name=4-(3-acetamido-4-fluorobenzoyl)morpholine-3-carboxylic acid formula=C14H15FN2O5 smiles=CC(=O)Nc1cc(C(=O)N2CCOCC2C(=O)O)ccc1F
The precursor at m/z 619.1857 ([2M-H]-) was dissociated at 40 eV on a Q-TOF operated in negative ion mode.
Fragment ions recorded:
152.051 3 / 154.031 2 / 176.036 36 / 196.042 37 / 223.089 15 / 245.094 100 / 265.099 11 / 309.090 80
